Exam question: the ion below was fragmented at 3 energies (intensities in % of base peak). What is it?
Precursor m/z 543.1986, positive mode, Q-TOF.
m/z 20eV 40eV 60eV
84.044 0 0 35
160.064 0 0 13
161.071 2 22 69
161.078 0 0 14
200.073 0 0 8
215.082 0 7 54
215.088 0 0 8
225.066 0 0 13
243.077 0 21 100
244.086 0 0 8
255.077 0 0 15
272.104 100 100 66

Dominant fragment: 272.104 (C14H14N3O3+) at low energy, 243.077 (C13H11N2O3+) at high energy.
Ion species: [2M+H]+. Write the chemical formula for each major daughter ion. 272.104 C14H14N3O3+, 255.077 C14H11N2O3+, 243.077 C13H11N2O3+, 161.071 C9H9N2O+, 84.044 C4H6NO+. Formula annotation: C14H13N3O3. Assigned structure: O=C1CC(C(=O)Nc2ccc(-c3cnco3)cc2)CN1.
